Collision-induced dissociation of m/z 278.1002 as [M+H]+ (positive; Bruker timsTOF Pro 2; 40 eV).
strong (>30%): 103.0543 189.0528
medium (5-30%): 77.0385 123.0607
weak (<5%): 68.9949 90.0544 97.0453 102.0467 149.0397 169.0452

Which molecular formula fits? C12H14F3NO3. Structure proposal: COCC(=O)NC(C)c1ccc(OC(F)(F)F)cc1.
